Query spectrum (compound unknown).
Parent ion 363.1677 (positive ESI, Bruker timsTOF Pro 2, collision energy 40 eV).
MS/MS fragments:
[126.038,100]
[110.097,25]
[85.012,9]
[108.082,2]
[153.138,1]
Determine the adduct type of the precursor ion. [M+H]+
So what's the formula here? C18H26N4S2
Resolved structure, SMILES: CN(Cc1nccs1)C1CC12CCN(Cc1sc(C)nc1C)CC2
Name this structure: 6-[(2,4-dimethyl-1,3-thiazol-5-yl)methyl]-N-methyl-N-[(1,3-thiazol-2-yl)methyl]-6-azaspiro[2.5]octan-1-amine
